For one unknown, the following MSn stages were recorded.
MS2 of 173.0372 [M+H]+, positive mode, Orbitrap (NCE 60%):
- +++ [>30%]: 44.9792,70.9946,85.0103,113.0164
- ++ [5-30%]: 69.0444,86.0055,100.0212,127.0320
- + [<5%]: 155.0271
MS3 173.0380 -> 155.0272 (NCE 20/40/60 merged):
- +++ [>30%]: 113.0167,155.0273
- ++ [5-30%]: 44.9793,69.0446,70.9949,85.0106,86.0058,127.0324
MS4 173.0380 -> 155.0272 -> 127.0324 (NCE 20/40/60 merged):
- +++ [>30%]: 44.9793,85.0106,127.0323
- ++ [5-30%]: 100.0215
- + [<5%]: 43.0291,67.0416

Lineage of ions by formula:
C6H9N2O2S+ -(H2O)-> C6H7N2OS+ -(CO)-> C5H7N2S+
Give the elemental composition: C6H8N2O2S
Inferred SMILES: Nc1nc(CCC(=O)O)cs1
